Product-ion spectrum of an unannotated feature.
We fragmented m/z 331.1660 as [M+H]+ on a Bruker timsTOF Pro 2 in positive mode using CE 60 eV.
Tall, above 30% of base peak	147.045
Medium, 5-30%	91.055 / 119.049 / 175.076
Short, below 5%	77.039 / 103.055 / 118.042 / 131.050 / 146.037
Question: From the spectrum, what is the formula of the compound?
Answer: C18H22N2O4
Question: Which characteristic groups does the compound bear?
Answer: amide; lactam; benzene ring
Question: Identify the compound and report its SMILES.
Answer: CCOc1ccc2c(c1)C=C(C(=O)NC1CCCCNC1=O)CO2
